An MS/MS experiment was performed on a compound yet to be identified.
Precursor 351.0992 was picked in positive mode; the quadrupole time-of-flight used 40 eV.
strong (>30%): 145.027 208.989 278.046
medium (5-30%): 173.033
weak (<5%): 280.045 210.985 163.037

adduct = [M+H]+
formula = C14H17F3N2O3S
smiles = CN(C)C(=O)C1CCCN1S(=O)(=O)c1cccc(C(F)(F)F)c1
